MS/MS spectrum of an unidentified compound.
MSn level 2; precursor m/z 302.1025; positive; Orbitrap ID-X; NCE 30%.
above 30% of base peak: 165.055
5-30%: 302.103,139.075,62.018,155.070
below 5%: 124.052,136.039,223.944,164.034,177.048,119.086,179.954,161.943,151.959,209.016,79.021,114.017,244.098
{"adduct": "[M+H]+", "neutral_mass": "301.0950", "precursor_ion": "C16H16NO5+", "fragments": "165.055 C9H9O3+, 139.075 C8H11O2+, 136.039 C7H6NO2+, 124.052 C7H8O2+", "formula": "C16H15NO5", "rdbe": "10", "groups": "amide; methoxy; benzene ring", "smiles": "COc1cc(OC)cc(C(=O)Nc2ccc3c(c2)OCO3)c1"}
